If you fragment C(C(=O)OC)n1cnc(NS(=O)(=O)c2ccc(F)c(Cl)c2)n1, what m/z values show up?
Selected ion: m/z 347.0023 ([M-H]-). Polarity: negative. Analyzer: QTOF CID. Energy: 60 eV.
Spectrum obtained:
# MAJOR [over 30%]
128.991 / 192.953
# MODERATE [5 to 30%]
133.020 / 168.997 / 174.035 / 209.005 / 232.958 / 272.966
# MINOR [up to 5%]
95.037 / 113.014 / 147.025 / 182.994 / 183.002 / 196.007 / 223.021 / 272.957
CCS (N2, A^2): 170.9
